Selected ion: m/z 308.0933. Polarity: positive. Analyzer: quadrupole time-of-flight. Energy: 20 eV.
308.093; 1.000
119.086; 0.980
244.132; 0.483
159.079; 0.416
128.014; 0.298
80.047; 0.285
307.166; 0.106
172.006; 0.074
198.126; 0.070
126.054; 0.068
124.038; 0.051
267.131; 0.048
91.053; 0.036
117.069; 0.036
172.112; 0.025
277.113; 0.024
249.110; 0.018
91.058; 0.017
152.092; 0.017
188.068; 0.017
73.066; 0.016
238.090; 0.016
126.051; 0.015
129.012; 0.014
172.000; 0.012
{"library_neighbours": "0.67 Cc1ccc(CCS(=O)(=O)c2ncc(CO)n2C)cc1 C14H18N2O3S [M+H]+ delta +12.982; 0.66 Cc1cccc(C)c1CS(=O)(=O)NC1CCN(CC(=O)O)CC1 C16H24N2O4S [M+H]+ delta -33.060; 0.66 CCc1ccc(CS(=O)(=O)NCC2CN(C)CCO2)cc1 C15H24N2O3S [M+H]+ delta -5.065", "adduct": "[M+Na]+", "neutral_mass": "285.1035", "formula": "C13H19NO4S", "precursor_ion": "C13H19NNaO4S+", "diagnostic_ions": "91.053 = benzyl/tropylium", "groups": "carboxylic acid, sulfonamide, benzene ring", "smiles": "CCc1ccc(CS(=O)(=O)N(C)C(C)C(=O)O)cc1"}
